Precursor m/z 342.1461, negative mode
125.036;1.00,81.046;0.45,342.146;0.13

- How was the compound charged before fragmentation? [M-H]-
- Neutral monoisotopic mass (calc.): 343.1532
- What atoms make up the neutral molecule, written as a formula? C18H21N3O4
- Formula, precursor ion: C18H20N3O4-
- Product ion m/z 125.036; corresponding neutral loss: C13H15NO2
- SMILES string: c1(C(=O)O)cnn(C)c1C(=O)N1CCOC(CCc2ccccc2)C1
- Which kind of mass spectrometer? Bruker timsTOF Pro 2
- Collision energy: stepped 20/40/60 eV
- Collision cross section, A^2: 182.3
